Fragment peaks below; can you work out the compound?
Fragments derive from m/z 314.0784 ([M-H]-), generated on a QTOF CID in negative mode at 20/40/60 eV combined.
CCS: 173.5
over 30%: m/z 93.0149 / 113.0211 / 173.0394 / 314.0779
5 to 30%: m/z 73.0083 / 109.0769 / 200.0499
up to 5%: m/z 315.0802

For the [M-H]- case the neutral comes to 314.0784 + 1.0073 = 315.0857 Da.
52 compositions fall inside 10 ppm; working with C13H15F2N3O2S (+1.2 ppm; RDBE 7).
Given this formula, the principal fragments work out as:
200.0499 C7H10N3O2S-, loss of C6H4F2
173.0394 C6H9N2O2S-, loss of C7H5F2N
113.0211 C6H3F2-, loss of C7H11N3O2S
109.0769 C6H9N2-, loss of C7H5F2NO2S
93.0149 C6H2F-, loss of C7H12FN3O2S
73.0083 C6H-, loss of C7H13F2N3O2S
Q: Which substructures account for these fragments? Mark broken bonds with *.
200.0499 *CNS(=O)(=O)c1cn(C(C)C)cn1
173.0394 *S(=O)(=O)c1cn(C(C)C)cn1
113.0211 *c1cc(F)ccc1F
109.0769 *c1cn(C(C)C)cn1
Result: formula C13H15F2N3O2S, SMILES CC(C)n1cnc(S(=O)(=O)NCc2cc(F)ccc2F)c1
